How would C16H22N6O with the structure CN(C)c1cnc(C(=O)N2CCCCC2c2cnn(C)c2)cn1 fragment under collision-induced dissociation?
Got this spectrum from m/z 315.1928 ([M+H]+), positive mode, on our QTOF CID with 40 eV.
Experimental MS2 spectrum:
<peaks>
    80.038; 124 <C4H4N2+>
    95.061; 1000 <C5H7N2+>
    122.072; 279 <C6H8N3+>
    140.082; 21
    149.108; 83 <C9H13N2+>
    150.067; 467 <C7H8N3O+>
</peaks>
Collision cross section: 175.4
